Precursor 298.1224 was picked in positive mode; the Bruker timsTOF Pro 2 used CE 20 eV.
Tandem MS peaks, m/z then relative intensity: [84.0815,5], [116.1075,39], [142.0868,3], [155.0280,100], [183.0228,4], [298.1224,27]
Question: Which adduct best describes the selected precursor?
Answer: [M+H]+
Question: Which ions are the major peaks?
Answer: 183.0228 C7H7N2O2S+, 155.0280 C6H7N2OS+, 116.1075 C6H14NO+, 84.0815 C5H10N+
Question: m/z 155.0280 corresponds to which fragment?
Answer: C6H7N2OS+
Question: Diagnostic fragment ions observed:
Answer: 84.0815 = tetrahydropyridinium (piperidine type)
Question: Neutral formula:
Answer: C13H19N3O3S
Question: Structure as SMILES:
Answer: C(=O)(C(=O)Nc1nc(C)c(C)s1)N1CCCC(OC)C1
Question: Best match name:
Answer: N-(4,5-dimethyl-1,3-thiazol-2-yl)-2-(3-methoxypiperidin-1-yl)-2-oxoacetamide
